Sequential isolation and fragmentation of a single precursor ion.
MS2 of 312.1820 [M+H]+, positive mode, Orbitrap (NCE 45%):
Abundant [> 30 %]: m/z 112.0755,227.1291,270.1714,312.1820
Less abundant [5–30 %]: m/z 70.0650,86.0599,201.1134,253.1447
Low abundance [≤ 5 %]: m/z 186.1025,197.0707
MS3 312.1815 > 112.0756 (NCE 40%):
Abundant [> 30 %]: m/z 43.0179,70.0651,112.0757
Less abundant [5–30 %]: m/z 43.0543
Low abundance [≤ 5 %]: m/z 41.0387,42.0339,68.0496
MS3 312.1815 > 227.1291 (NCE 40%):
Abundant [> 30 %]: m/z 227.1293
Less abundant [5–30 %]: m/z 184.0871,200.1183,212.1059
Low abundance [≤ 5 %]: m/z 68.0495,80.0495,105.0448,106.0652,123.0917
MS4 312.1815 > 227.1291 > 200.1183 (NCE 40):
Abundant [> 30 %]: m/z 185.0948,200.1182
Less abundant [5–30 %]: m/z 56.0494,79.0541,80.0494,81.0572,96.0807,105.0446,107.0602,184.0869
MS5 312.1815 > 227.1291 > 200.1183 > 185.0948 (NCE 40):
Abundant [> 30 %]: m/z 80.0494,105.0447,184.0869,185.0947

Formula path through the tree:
C17H22N5O+ -(C11H12N4)-> C6H10NO+
C17H22N5O+ -(C4H7NO)-> C13H15N4+ -(CHN)-> C12H14N3+ -(CH3)-> C11H11N3+
FORMULA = C17H21N5O
SMILES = CCc1cc(N2CCN(C(C)=O)CC2)nc(-c2ccncc2)n1
